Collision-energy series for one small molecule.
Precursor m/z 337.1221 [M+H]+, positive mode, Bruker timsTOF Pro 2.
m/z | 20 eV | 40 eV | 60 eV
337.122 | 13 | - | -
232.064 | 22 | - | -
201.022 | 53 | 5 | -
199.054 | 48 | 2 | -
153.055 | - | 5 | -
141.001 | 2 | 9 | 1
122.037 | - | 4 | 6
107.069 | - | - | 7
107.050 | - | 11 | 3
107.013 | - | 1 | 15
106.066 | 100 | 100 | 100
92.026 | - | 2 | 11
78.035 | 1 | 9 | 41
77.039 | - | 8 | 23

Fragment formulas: 232.064 C9H14NO4S+, 201.022 C8H9O4S+, 199.054 C8H11N2O2S+, 107.050 C7H7O+, 106.066 C7H8N+, 92.026 C6H4O+, 78.035 C5H4N+, 77.039 C6H5+
What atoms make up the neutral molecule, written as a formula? C16H20N2O4S
Canonical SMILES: COc1cccc(OC)c1S(=O)(=O)N(C)C(C)c1ccccn1
